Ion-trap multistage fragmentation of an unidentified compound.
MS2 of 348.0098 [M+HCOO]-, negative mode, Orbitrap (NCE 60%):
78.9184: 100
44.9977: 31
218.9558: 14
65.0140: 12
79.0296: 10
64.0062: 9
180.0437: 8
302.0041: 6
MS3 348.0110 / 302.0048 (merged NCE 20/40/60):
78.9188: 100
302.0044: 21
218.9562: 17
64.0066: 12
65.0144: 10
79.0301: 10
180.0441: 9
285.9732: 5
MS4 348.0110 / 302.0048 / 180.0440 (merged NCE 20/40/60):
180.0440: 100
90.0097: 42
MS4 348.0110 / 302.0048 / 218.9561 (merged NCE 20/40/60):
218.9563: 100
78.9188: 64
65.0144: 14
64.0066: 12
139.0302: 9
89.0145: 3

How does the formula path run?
C13H11BrN5O2-, minus CH2O2 gives C12H9BrN5-
Give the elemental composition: C12H10BrN5
What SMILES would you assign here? CNc1ncnc2c1cnn2-c1cccc(Br)c1
